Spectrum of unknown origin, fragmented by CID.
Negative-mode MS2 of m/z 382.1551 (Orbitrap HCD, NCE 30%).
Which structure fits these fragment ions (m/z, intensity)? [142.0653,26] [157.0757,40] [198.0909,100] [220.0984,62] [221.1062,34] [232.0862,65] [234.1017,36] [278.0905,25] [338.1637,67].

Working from [M-H]-: M = 382.1551 + 1.0073 = 383.1624 Da.
Only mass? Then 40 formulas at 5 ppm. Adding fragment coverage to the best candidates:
C19H22ClN7 -0.4 ppm, 85%
C17H18FN9O +1.4 ppm, 85%
C14H19F2N9O2 -1.6 ppm, 100%
C24H21N3O2 -2.6 ppm, 100%
C11H20F3N9O3 -4.6 ppm, 81%
Equal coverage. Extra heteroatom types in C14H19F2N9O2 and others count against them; C24H21N3O2 stands (-2.6 ppm, RDBE 16).
Interpreting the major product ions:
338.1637 C23H20N3-, loss of CO2
234.1017 C15H12N3-, loss of C9H8O2
232.0862 C15H10N3-, loss of C9H10O2
198.0909 C13H12NO-, loss of C11H8N2O
157.0757 C10H9N2-, loss of C14H11NO2
142.0653 C10H8N-, loss of C14H12N2O2
Give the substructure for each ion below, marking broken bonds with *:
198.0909 *c1cccn(Cc2ccccc2C)c1=O
157.0757 *Nc1cc(C)nc2ccccc12
142.0653 *c1cc(C)nc2ccccc12
So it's Cc1cc(NC(=O)c2cccn(Cc3ccccc3C)c2=O)c2ccccc2n1, which fits C24H21N3O2.
